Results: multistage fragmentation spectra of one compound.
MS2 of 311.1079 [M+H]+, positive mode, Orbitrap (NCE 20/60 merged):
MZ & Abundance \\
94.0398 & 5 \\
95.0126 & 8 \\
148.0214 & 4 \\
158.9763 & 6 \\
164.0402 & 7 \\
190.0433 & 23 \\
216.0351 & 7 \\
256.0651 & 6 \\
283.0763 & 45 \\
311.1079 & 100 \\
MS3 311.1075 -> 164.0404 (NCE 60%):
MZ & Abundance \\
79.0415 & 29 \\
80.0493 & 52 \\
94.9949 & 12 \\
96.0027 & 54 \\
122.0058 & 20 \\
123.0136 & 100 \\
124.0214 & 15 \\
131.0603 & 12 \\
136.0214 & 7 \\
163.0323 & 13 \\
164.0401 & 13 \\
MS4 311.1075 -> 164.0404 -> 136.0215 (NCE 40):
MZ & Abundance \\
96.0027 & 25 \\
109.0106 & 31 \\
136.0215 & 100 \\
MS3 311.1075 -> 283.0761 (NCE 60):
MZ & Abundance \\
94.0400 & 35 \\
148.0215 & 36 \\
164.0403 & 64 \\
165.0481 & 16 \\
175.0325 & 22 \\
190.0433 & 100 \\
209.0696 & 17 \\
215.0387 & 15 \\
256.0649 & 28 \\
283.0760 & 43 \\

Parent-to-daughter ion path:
C15H15N6S+ -(C7H7N4)-> C8H8N2S+ -(CH2N)-> C7H6NS+
C15H15N6S+ -(C2H4)-> C13H11N6S+
FORMULA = C15H14N6S
NAME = 9-ethyl-N-(2-methyl-1,3-benzothiazol-5-yl)-9H-purin-6-amine
SMILES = CCn1cnc2c(Nc3ccc4sc(C)nc4c3)ncnc21
